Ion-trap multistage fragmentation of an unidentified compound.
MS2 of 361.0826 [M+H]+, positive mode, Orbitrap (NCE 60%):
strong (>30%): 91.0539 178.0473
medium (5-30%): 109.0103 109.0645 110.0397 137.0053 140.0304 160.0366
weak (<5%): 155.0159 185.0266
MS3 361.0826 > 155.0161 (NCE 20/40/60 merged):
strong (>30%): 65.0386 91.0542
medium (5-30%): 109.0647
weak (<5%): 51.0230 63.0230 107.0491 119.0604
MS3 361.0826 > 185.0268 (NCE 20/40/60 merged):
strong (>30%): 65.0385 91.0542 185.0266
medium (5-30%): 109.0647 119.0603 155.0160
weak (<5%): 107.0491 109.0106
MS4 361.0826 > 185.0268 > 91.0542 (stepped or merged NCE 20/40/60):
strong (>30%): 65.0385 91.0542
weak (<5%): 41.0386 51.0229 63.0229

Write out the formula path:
C15H16F3N2O3S+ -(C8H9F3N2O)-> C7H7O2S+
C15H16F3N2O3S+ -(C7H7F3N2)-> C8H9O3S+ -(CH2O3S)-> C7H7+
Formula	C15H15F3N2O3S
Smiles	S(=O)(=O)(NCc1cccc(C(F)(F)F)n1)c1ccccc1COC
